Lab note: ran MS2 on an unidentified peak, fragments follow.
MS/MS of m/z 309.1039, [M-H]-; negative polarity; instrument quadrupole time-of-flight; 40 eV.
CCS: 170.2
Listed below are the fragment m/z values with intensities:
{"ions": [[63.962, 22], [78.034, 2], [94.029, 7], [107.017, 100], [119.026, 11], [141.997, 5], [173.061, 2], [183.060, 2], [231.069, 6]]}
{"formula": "C13H18N4O3S", "smiles": "c1(C)nn(C)c(Oc2cccnc2)c1NS(=O)(=O)CCC"}
